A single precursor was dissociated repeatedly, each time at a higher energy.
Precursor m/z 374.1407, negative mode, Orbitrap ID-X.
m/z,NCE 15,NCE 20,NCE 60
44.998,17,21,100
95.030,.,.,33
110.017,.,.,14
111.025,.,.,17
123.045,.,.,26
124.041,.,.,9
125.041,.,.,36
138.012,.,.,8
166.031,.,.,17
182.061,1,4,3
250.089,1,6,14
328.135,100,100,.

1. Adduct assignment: [M+HCOO]-
2. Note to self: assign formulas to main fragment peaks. 328.135 C19H19FNO3-, 250.089 C13H13FNO3-, 166.031 C8H5FNO2-, 125.041 C7H6FO-, 111.025 C6H4FO-, 110.017 C6H3FO-, 95.030 C6H4F-
3. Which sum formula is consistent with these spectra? C19H20FNO3
4. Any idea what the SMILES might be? COc1ccc(C(=O)NCC(O)(c2ccccc2)C2CC2)cc1F
